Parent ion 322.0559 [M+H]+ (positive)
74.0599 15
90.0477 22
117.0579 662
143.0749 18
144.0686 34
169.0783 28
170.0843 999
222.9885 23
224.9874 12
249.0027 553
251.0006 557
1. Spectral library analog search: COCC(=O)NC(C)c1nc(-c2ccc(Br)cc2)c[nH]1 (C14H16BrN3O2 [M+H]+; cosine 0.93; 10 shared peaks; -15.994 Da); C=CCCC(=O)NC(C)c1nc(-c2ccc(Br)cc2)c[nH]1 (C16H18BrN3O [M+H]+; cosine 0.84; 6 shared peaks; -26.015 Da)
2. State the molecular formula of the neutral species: C14H16BrN3O
3. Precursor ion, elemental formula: C14H17BrN3O+
4. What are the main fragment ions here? 249.0027 C11H10BrN2+, 170.0843 C11H10N2+, 144.0686 C9H8N2+
5. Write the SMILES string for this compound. CCC(=O)NC(C)c1nc(-c2ccc(Br)cc2)c[nH]1
6. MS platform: Bruker timsTOF Pro 2
7. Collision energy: 40 eV
8. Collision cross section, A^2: 170.5
